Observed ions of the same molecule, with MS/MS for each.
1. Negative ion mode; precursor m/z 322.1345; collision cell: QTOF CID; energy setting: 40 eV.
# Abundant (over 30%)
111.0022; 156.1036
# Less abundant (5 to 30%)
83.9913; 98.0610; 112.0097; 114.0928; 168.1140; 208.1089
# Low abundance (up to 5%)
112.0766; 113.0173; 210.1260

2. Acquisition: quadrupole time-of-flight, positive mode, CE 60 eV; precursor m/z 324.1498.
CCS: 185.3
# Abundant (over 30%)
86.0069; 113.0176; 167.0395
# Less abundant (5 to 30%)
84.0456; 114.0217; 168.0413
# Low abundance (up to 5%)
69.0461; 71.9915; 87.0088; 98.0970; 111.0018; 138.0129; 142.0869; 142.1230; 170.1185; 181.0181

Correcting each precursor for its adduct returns 323.1418 from 322.1345 as [M-H]-, 323.1425 from 324.1498 as [M+H]+.
{"formula": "C14H21N5O2S", "fragments": "from the [M-H]- precursor, 156.1036 C8H14NO2-, 114.0928 C6H12NO-, 98.0610 C5H8NO-", "smiles": "Cc1cn2nc(NCCC(=O)N3CC(C)OC(C)C3)sc2n1"}
